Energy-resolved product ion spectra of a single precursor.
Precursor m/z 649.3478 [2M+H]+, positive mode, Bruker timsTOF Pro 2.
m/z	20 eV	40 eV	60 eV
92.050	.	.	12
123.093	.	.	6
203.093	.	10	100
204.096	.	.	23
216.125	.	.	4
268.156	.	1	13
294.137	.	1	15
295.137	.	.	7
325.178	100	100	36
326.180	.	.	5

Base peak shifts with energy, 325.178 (C17H21N6O+) first, then 203.093 (C10H11N4O+) at the top of the ramp.
Question: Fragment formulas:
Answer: 325.178 C17H21N6O+, 294.137 C16H16N5O+, 203.093 C10H11N4O+, 92.050 C6H6N+
Question: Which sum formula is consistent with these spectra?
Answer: C17H20N6O
Question: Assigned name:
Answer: N,1',3',5'-tetramethyl-N-[(pyridin-3-yl)methyl]-1H,1'H-[3,4'-bipyrazole]-5-carboxamide
Question: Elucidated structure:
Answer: Cc1nn(C)c(C)c1-c1cc(C(=O)N(C)Cc2cccnc2)[nH]n1
